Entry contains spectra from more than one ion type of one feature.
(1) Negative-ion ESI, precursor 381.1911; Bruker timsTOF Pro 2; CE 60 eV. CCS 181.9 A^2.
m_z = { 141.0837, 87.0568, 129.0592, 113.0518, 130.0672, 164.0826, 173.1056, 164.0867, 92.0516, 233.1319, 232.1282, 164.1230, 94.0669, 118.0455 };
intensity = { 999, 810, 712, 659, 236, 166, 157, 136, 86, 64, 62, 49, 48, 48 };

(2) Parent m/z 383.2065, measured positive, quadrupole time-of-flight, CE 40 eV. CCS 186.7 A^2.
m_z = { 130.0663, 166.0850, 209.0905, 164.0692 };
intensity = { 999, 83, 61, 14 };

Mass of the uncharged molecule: 382.1984 from 381.1911 as [M-H]-, 382.1992 from 383.2065 as [M+H]+.
Formula	C19H25F3N4O
Fragments	from the [M+H]+ precursor, 209.0905 C8H12F3N2O+; 166.0850 C7H11F3N+
Smiles	CCN(Cc1ccc2[nH]ccc2c1)C(=O)NC1CCN(CC(F)(F)F)CC1
